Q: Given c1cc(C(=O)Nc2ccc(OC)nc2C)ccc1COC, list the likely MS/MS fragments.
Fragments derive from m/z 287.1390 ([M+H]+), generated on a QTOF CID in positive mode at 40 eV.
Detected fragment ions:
89.039	27
118.042	5
121.065	4
122.061	5
123.056	12
125.048	2
137.072	12
138.079	7
140.071	2
149.060	100
165.067	3
181.076	3
223.087	7
224.095	8
255.114	4
256.121	6
